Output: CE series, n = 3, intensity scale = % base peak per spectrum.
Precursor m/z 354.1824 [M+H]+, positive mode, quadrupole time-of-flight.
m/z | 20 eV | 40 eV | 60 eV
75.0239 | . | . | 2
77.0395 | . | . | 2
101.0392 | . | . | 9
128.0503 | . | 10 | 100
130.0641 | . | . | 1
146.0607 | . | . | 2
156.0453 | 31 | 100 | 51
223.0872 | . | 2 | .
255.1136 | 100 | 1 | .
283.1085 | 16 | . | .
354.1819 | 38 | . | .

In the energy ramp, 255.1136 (C15H15N2O2+) starts as the base peak and 128.0503 (C9H6N+) ends as it.
Molecular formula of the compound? C20H23N3O3
What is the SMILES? COC1CC(C(=O)N2CCCC2)N(C(=O)c2cccc3ccncc23)C1
